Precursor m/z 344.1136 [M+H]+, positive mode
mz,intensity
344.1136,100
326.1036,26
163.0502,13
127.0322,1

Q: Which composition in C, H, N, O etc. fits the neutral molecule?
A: C19H13N5O2
Q: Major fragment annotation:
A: 326.1036 C19H12N5O+
Q: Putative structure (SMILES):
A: c1(-c2ccco2)nc2ccc(NC(=O)c3cccn4ccnc34)cc2[nH]1
Q: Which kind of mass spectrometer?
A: Orbitrap ID-X
Q: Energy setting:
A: 20% (normalized)
